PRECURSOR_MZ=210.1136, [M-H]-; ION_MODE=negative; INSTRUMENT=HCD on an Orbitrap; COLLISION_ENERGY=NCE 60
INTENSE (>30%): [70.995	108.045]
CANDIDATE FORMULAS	C11H17NO3 (+0.2 ppm), C9H19F2NS (+1.2 ppm), C6H18ClN5O (+4.2 ppm)
FORMULA	C11H17NO3
FRAGMENTS	108.045 C6H6NO-
SMILES	O=C(O)C1CC(=O)N(C2CCCCC2)C1
NAME	1-cyclohexyl-5-oxopyrrolidine-3-carboxylic acid
